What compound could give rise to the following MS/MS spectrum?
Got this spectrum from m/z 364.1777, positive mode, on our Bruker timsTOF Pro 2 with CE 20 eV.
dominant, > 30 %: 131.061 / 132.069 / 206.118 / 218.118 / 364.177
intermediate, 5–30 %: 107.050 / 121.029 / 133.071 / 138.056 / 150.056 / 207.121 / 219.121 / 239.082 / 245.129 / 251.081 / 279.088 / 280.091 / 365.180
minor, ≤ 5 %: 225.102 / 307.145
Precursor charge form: [M+H]+. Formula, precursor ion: C20H22N5O2+. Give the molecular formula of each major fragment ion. 279.088 C15H11N4O2+, 218.118 C13H16NO2+, 206.118 C12H16NO2+, 150.056 C8H8NO2+, 138.056 C7H8NO2+, 121.029 C7H5O2+, 107.050 C7H7O+. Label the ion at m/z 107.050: C7H7O+. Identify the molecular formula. C20H21N5O2. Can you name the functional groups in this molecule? amide, benzene ring. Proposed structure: O=C(NC1CCCC1)c1ccc(OCc2nnnn2-c2ccccc2)cc1. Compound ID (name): N-cyclopentyl-4-[(1-phenyl-1H-1,2,3,4-tetrazol-5-yl)methoxy]benzamide.
